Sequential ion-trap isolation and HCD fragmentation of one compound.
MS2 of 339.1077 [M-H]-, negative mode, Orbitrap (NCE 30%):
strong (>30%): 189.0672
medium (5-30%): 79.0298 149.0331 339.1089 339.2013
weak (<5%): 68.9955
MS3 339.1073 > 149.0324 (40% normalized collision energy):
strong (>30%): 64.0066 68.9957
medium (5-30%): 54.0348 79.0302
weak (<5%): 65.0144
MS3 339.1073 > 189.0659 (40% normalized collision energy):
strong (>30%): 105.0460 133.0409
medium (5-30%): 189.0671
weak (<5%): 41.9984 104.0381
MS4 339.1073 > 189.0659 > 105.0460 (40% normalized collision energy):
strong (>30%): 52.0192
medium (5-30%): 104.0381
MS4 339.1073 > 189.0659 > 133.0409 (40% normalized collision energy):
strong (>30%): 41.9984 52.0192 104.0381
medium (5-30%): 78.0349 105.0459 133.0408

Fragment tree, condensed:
C15H14F3N4O2- -(C10H10N2O2)-> C5H4F3N2-
C15H14F3N4O2- -(C5H5F3N2)-> C10H9N2O2- -(C4H4O2)-> C6H5N2-
C15H14F3N4O2- -(C5H5F3N2)-> C10H9N2O2- -(C3H4O)-> C7H5N2O-
- Proposed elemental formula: C15H15F3N4O2
- Inferred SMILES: CCC(=O)Nc1ccc(NC(=O)c2cc(C(F)(F)F)nn2C)cc1
